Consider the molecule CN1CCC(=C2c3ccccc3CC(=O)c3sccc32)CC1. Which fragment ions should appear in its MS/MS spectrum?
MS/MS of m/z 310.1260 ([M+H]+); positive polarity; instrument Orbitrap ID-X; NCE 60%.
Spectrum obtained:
96.080 100 C6H10N+
82.065 22 C5H8N+
44.049 17 C2H6N+
94.065 11 C6H8N+
213.037 10 C13H9OS+
197.042 9 C13H9S+
97.088 7 C6H11N+
185.042 7 C12H9S+
